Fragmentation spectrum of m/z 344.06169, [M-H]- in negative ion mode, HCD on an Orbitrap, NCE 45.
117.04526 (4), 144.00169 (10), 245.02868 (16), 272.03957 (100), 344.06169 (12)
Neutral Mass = 345.0680
Candidate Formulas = C12H10F3N5O4 (+1.4 ppm), C15H12FN5O2S (-1.8 ppm), C17H13ClFN3O2 (+2.7 ppm), C12H18F3NO3S2 (+2.7 ppm); 43 CHNOPSFCl formulas within 5 ppm
Formula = C17H13ClFN3O2
Fragments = 272.03957 C14H8ClFN3-, 144.00169 C6H4ClFN-
Groups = ester, aniline nitrogen, benzene ring, pyrimidine, aryl fluoride, aryl chloride
Smiles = CCOC(=O)c1nc(Nc2ccc(F)c(Cl)c2)c2ccccc2n1
